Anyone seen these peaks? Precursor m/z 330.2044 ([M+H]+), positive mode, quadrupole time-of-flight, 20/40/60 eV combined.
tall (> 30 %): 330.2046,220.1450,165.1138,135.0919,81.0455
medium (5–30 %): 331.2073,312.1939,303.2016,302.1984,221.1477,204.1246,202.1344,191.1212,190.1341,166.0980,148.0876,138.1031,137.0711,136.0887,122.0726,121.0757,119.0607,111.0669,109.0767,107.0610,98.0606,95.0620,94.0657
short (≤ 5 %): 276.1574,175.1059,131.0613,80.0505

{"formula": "C16H23N7O", "smiles": "C1(NCc2nnnn2C2CC2)CCOC1c1ccnn1CC1CC1"}
